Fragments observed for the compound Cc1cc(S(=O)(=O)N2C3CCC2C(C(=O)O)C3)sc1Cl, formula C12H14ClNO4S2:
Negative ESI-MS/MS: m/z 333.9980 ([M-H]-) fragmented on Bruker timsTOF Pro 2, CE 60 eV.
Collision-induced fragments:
77.964:28 90.034:11 94.995:8 96.003:15 97.011:9 120.998:100 130.972:99 173.968:16
